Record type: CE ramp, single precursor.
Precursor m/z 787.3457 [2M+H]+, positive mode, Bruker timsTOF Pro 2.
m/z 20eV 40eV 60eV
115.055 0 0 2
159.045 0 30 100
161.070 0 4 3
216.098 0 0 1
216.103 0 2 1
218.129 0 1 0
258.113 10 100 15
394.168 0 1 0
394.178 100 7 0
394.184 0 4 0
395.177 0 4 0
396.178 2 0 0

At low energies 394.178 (C22H24N3O4+) dominates the spectrum; 159.045 (C10H7O2+) does so at high energies.
Question: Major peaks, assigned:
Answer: 394.178 C22H24N3O4+; 258.113 C15H16NO3+; 159.045 C10H7O2+
Question: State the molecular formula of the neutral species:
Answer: C22H23N3O4
Question: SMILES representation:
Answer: CCN(CCC(=O)Nc1ccc(C(N)=O)cc1)C(=O)C1=Cc2ccccc2OC1
